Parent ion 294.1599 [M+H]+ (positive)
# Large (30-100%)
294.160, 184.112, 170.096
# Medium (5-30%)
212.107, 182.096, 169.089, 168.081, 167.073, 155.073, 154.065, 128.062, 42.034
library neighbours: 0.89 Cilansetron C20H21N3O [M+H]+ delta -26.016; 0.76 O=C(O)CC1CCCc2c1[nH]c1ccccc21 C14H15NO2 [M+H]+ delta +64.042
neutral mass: 293.1528
formula: C18H19N3O
name: ondansetron
smiles: Cc1nccn1CC1CCc2c(c3ccccc3n2C)C1=O
instrument: Orbitrap ID-X, MSn scans merged into one pseudo-MS2
collision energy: stepped or merged NCE 20/40/45/60
